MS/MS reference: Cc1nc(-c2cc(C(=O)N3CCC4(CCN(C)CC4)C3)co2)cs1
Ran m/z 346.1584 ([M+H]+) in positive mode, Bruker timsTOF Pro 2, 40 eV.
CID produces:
**medium [5 to 30%]** 136.0222	138.1287	164.0174
**tall [over 30%]** 192.0124	346.1599
Ion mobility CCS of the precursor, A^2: 195.6
